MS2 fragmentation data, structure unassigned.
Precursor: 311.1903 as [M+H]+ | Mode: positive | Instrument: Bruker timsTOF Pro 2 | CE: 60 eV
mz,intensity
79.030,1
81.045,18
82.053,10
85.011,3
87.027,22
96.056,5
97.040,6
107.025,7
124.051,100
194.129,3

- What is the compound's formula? C15H26N4OS
- Annotation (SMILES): C(C)(C)CCn1ncc(NC(=O)N(C)C2CCSC2)c1C
